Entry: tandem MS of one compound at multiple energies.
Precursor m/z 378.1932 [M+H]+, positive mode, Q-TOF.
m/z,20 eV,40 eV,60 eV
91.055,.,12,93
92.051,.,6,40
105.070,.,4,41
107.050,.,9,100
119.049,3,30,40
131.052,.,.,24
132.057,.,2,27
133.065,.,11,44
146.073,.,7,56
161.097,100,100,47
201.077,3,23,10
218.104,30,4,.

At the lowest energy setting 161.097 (C11H13O+) is the base peak; at the highest, 107.050 (C7H7O+) is.
What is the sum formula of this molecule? C21H23N5O2
Give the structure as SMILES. c1ccc2c(c1)C(NC(=O)Nc1ccn(Cc3ccncc3)n1)CC(C)(C)O2
